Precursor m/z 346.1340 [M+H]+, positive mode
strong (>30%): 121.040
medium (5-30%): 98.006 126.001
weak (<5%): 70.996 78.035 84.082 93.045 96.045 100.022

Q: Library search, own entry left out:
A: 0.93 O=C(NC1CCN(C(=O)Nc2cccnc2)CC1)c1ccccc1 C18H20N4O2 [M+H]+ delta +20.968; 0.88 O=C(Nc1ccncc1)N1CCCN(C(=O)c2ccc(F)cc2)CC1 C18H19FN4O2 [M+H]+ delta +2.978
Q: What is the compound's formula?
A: C16H19N5O2S
Q: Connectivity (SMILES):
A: C(=O)(NC1CCN(C(=O)Nc2ccncc2)CC1)c1scnc1C
Q: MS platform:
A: Bruker timsTOF Pro 2
Q: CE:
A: 60 eV
Q: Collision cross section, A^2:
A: 187.2
